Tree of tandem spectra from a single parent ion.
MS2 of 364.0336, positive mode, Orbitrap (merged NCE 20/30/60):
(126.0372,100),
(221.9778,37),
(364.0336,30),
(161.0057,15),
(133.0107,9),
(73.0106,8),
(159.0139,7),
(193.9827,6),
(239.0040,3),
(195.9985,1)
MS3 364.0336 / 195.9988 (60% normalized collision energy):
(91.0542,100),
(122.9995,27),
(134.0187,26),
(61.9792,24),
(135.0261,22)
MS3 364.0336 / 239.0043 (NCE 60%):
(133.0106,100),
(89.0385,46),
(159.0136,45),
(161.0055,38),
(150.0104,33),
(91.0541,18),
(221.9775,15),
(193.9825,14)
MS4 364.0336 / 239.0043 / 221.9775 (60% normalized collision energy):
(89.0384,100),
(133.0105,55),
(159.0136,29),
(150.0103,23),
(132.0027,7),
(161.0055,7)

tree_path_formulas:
C16H15ClN3OS2+, minus C7H8N2OS gives C9H7ClNS+
C16H15ClN3OS2+, minus C6H7NS gives C10H8ClN2OS+, minus H3N gives C10H5ClNOS+
Adduct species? [M+H]+
Which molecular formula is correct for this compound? C16H14ClN3OS2
Structural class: Azoles / Thiazoles
Identify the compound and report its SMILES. Cc1csc(CCNC(=O)c2sc(Cl)nc2-c2ccccc2)n1
